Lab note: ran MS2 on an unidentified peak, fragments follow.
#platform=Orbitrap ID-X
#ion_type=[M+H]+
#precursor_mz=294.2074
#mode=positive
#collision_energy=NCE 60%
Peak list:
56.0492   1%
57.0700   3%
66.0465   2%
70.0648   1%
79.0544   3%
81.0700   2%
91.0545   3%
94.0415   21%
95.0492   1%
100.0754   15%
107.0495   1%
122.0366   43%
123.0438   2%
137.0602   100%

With [M+H]+ as the ion type, we get M = 294.2074 - 1.0073 = 293.2001.
Considering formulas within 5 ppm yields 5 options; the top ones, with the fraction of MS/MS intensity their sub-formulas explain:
C10H27N7OS +1.2 ppm, 55%
C17H27NO3 +3.5 ppm, 92%
C15H24FN5 -4.9 ppm, 8%
Fragment-based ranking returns C17H27NO3; error = +3.5 ppm, RDBE = 5.
Explaining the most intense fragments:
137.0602 C8H9O2+, loss of C9H19NO
122.0366 C7H6O2+, loss of C10H22NO
100.0754 C5H10NO+, loss of C12H18O2
94.0415 C6H6O+, loss of C11H22NO2
Possible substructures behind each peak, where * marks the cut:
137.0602 *Cc1ccc(O)c(OC)c1
122.0366 *c1ccc(O)c(OC)c1
94.0415 *c1ccc(O)c(*)c1
Class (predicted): Methoxyphenols
Reported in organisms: Capsicum annuum
Structure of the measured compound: Nonivamide, C17H27NO3, c1(O)ccc(CNC(=O)CCCCCCCC)cc1OC.
